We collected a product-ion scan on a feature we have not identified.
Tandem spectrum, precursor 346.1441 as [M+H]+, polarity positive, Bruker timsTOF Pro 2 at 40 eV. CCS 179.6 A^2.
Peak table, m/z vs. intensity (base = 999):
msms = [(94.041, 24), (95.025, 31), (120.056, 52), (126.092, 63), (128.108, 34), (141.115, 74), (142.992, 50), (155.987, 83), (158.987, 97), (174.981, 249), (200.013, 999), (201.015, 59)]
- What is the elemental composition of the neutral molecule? C14H23N3O5S
- Identify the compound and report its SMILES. CCOC(=O)c1cn[nH]c1S(=O)(=O)N1CCOC(C(C)(C)C)C1
